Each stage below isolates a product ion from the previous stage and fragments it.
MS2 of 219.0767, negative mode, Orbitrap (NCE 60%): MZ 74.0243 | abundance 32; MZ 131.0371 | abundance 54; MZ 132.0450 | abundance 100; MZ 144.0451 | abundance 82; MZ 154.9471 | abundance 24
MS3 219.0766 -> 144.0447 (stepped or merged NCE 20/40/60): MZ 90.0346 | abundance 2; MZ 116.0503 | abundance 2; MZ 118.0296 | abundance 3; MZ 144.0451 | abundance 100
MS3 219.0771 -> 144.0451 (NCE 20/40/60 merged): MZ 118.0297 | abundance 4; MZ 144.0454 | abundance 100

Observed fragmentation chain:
C11H11N2O3- -(C2H5NO2)-> C9H6NO-
C11H11N2O3- -(C2H5NO2)-> C9H6NO-
What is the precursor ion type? [M-H]-
Formula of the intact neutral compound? C11H12N2O3
Which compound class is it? Indoles and derivatives / Tryptamines and derivatives
Assign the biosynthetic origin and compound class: Amino acids and Peptides; Small peptides
Elucidated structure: NC(Cc1c[nH]c2ccc(O)cc12)C(=O)O
Library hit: 5-hydroxy-L-tryptophan
